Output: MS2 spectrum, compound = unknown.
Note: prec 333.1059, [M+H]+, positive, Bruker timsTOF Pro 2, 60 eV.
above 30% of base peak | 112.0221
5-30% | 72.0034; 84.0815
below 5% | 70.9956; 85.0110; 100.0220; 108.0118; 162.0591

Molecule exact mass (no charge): 332.0977. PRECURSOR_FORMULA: C12H21N4O3S2+. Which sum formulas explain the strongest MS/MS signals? 112.0221 C5H6NS+; 84.0815 C5H10N+. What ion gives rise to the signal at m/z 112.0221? C5H6NS+. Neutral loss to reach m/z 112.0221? C7H15N3O3S. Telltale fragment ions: 84.0815 = tetrahydropyridinium (piperidine type). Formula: C12H20N4O3S2. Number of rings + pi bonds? 5. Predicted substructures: sulfonamide; urea; piperidine; thiazole. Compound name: 1-(1-methanesulfonylpiperidin-3-yl)-3-[(4-methyl-1,3-thiazol-2-yl)methyl]urea. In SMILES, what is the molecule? Cc1csc(CNC(=O)NC2CCCN(S(C)(=O)=O)C2)n1.
